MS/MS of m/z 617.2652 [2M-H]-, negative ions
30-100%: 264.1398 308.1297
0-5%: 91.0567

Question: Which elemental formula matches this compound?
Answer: C19H19NO3
Question: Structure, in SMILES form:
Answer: O=C(O)c1ccc(C(=O)NC(Cc2ccccc2)C2CC2)cc1
Question: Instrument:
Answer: Bruker timsTOF Pro 2
Question: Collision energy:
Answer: 20/40/60 eV combined
Question: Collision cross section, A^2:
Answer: 257.8
